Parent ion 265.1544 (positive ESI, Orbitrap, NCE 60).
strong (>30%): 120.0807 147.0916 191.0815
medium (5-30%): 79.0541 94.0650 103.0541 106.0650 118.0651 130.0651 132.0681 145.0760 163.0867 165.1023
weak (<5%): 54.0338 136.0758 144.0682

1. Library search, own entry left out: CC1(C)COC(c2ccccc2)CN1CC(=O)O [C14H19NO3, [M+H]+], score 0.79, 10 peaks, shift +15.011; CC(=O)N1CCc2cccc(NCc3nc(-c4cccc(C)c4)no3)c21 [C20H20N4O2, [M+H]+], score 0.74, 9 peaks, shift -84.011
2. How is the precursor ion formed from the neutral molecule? [M+H]+
3. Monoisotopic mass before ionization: 264.1474
4. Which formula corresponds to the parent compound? C14H20N2O3
5. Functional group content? alcohol, carbamate, pyridine
6. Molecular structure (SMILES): C(=O)(OC(C)(C)C)N1CCc2nc(CO)ccc2C1
